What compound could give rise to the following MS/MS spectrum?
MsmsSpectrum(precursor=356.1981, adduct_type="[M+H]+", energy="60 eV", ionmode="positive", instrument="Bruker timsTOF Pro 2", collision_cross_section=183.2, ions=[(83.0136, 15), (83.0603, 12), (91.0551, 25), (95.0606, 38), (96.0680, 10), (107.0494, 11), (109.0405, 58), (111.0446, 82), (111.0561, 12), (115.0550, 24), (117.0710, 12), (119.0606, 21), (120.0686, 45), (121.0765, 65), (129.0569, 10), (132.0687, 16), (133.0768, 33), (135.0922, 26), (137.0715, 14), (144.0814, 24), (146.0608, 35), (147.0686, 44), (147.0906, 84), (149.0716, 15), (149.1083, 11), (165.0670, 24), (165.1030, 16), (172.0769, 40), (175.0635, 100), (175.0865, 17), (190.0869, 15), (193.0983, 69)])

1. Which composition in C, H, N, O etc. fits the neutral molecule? C20H25N3O3
2. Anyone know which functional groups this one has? amide, methoxy, benzene ring, imidazole
3. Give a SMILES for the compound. COc1cccc2c1CCN(C(=O)C1CCCOC1c1nccn1C)C2
